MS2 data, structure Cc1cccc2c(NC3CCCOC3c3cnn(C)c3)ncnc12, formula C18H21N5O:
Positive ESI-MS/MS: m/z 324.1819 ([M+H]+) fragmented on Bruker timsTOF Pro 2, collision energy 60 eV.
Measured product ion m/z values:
```
82.0654=5 = C5H8N+
83.0609=5 = C4H7N2+
95.0609=100 = C5H7N2+
109.0404=6 = C5H5N2O+
109.0766=16 = C6H9N2+
116.0500=18 = C8H6N+
123.0559=5 = C6H7N2O+
137.0716=12 = C7H9N2O+
143.0610=33 = C9H7N2+
145.0760=4 = C9H9N2+
160.0875=25 = C9H10N3+
165.1034=5 = C9H13N2O+
```
CCS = 178.1
